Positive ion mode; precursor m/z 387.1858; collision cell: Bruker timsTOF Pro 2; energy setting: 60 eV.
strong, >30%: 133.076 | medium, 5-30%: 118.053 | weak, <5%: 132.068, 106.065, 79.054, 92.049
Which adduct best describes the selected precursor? [M+H]+
What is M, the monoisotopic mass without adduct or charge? 386.1776
The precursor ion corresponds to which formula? C20H27N4O2S+
Major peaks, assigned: 133.076 C8H9N2+, 132.068 C8H8N2+, 118.053 C7H6N2+, 106.065 C7H8N+
Assign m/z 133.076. C8H9N2+
Anyone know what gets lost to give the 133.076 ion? C12H18N2O2S
Molecular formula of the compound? C20H26N4O2S
rdbe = 10
Structural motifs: secondary amine, nitrile, sulfonamide, benzene ring, piperidine
Q: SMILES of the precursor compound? Cc1ccc(S(=O)(=O)N2CCC(NCc3cc(C#N)n(C)c3C)CC2)cc1
